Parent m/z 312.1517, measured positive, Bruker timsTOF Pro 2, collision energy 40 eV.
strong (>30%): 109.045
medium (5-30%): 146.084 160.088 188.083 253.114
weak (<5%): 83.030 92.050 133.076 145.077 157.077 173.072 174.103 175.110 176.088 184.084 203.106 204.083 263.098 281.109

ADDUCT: [M+H]+
FORMULA: C18H18FN3O
GROUPS: tertiary amine, benzene ring, pyridine, pyrimidine, aryl fluoride
SMILES: Cc1ccc2nc(CN(C)Cc3ccc(F)cc3)cc(=O)n2c1
